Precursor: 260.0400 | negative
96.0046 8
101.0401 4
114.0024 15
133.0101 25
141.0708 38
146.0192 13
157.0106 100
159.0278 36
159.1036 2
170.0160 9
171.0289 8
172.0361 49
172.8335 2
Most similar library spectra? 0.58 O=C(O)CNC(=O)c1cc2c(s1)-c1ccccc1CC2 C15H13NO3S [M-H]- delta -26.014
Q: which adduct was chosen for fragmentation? [M-H]-
Mass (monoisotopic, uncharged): 261.0460
Molecular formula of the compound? C13H11NO3S
Any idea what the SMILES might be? O=C(O)CNC(=O)c1ccc(-c2ccccc2)s1
Molecule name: 2-[(5-phenylthiophen-2-yl)formamido]acetic acid
Instrument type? Bruker timsTOF Pro 2
Energy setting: 60 eV
Collision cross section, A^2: 176.7
